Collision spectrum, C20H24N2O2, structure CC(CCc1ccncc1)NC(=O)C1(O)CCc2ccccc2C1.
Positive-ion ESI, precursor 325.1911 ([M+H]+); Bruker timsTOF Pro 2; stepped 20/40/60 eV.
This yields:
<peak mz="91.055" i="4"/>
<peak mz="118.066" i="42"/>
<peak mz="119.073" i="23"/>
<peak mz="131.086" i="10"/>
<peak mz="134.097" i="65"/>
<peak mz="177.103" i="7"/>
<peak mz="307.182" i="5"/>
<peak mz="325.192" i="100"/>
CCS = 175.8
